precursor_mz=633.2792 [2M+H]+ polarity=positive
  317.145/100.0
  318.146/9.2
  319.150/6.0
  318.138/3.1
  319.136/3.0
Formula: C16H20N4OS
Precursor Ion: C32H41N8O2S2+
Fragments: 317.145 C16H21N4OS+
Instrument: Bruker timsTOF Pro 2
Collision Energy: 40 eV
Ccs: 241.2
